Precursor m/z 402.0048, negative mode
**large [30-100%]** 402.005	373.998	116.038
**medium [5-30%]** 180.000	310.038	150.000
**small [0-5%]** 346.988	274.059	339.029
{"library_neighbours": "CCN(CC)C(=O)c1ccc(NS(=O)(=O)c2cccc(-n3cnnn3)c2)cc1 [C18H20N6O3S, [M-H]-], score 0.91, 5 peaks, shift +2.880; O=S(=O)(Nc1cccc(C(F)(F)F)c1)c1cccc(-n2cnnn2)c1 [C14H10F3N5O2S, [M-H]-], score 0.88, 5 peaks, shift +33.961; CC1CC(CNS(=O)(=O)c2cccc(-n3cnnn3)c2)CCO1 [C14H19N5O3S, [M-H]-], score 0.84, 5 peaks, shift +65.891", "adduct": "[M-H]-", "candidate_formulas": "C14H9ClF3N5O2S (+0.8 ppm), C12H11ClF4N3O4P (+2.2 ppm), C16H10ClN5O4S (-5.3 ppm), C13H11ClFN5O5S (-8.1 ppm), C14H8F3N3O6S (+8.6 ppm); 224 CHNOPSFCl formulas within 10 ppm", "formula": "C14H9ClF3N5O2S", "precursor_ion": "C14H8ClF3N5O2S-", "smiles": "O=S(=O)(Nc1ccc(Cl)c(C(F)(F)F)c1)c1cccc(-n2cnnn2)c1", "name": "N-[4-chloro-3-(trifluoromethyl)phenyl]-3-(1H-1,2,3,4-tetrazol-1-yl)benzene-1-sulfonamide", "instrument": "Bruker timsTOF Pro 2", "collision_energy": "20 eV", "ccs": "180.2"}
